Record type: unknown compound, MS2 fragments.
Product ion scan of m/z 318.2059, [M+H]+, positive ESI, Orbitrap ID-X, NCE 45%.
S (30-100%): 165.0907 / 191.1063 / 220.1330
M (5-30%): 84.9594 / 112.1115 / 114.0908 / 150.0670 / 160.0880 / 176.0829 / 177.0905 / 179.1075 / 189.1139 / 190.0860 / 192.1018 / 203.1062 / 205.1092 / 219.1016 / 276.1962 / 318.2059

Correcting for [M+H]+, the parent compound comes out at 318.2059 - 1.0073 = 317.1986 Da.
8 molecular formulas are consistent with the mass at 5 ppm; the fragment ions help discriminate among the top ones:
C14H28ClN5O +1.2 ppm, 91%
C19H27NO3 -1.5 ppm, 97%
C12H24FN7O2 +3.4 ppm, 65%
Best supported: C19H27NO3, mass error -1.5 ppm, RDBE 7.
Given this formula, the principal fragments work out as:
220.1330 C13H18NO2+, loss of C6H10O
205.1092 C12H15NO2+, loss of C7H13O
192.1018 C11H14NO2+, loss of C8H14O
191.1063 C12H15O2+, loss of C7H13NO
176.0829 C11H12O2+, loss of C8H16NO
165.0907 C10H13O2+, loss of C9H15NO
160.0880 C11H12O+, loss of C8H16NO2
150.0670 C9H10O2+, loss of C10H18NO
114.0908 C6H12NO+, loss of C13H16O2
For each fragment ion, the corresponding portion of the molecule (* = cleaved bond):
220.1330 *CC1c2cc(OC)c(OC)cc2CCN1C*
192.1018 *C1c2cc(OC)c(OC)cc2CCN1*
165.0907 *CCc1cc(OC)c(OC)cc1*
150.0670 *Cc1cc(OC)c(OC)cc1*
The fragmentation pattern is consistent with CCCCC1CN2CCc3cc(OC)c(OC)cc3C2CC1=O, formula C19H27NO3.
